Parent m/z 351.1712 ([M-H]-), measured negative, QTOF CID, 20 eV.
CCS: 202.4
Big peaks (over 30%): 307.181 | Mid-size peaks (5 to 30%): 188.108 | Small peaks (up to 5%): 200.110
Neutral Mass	352.1787
Formula	C21H24N2O3
Fragments	307.181 C20H23N2O-; 188.108 C12H14NO-
Neutral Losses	CO2 (carbon dioxide) to 307.181
Smiles	O=C(NC(C(=O)O)c1ccccc1)C1CCCN(Cc2ccccc2)C1
